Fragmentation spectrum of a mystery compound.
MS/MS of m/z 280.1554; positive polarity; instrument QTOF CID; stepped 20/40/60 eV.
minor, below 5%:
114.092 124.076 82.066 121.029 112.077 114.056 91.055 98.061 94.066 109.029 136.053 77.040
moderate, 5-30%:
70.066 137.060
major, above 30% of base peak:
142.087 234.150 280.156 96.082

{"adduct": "[M+H]+", "formula": "C15H21NO4", "name": "1-[2-(2-ethoxyphenoxy)ethyl]pyrrolidine-2-carboxylic acid", "smiles": "CCOc1ccccc1OCCN1CCCC1C(=O)O"}
